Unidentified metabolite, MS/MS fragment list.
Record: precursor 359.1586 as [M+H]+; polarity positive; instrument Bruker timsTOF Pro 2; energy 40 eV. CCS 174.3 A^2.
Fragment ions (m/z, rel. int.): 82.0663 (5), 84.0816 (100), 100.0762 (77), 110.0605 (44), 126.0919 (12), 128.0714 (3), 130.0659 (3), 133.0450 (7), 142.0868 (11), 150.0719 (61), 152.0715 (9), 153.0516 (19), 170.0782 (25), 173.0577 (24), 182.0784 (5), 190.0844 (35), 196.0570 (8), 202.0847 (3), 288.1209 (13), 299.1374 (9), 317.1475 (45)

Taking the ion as [M+H]+, the neutral mass is 359.1586 - 1.0073 = 358.1513 Da.
Note: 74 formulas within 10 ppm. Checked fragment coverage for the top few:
C17H21F3N2O3 +2.5 ppm, 95%
C15H26N4O2S2 +4.5 ppm, 86%
C11H22F3N6O2P +5.4 ppm, 77%
m/z 133.0450 is explained by C17H21F3N2O3 as C9H6F+; no subformula of C15H26N4O2S2 matches it.
Most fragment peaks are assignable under C17H21F3N2O3, so it is kept (+2.5 ppm, RDBE 7).
My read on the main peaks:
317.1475 C15H20F3N2O2+, loss of ketene (C2H2O)
190.0844 C9H11F3N+, loss of C8H11NO3
173.0577 C9H8F3+, loss of C8H14N2O3
150.0719 C9H9FN+, loss of C8H13F2NO3
110.0605 C6H8NO+, loss of C11H14F3NO2
100.0762 C5H10NO+, loss of C12H12F3NO2
84.0816 C5H10N+, loss of C12H12F3NO3; tetrahydropyridinium (piperidine type)
Cleavage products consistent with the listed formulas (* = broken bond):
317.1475 *N1CCCC(O)(C(=O)NCCc2ccccc2C(F)(F)F)C1
190.0844 *NCCc1ccccc1C(F)(F)F
173.0577 *CCc1ccccc1C(F)(F)F
110.0605 *CCCN(C*)C(C)=O
Spectrum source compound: CC(=O)N1CCCC(O)(C(=O)NCCc2ccccc2C(F)(F)F)C1, C17H21F3N2O3.
